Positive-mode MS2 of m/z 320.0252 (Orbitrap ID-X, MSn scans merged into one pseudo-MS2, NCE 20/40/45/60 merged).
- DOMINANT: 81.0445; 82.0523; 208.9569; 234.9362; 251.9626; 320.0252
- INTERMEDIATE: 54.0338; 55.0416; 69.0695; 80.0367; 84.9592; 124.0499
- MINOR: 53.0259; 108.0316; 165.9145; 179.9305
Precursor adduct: [M+H]+. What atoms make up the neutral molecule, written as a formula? C10H14IN3O. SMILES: Cn1ncc(I)c1C(=O)NC1CCCC1. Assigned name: N-cyclopentyl-4-iodo-1-methyl-1H-pyrazole-5-carboxamide.
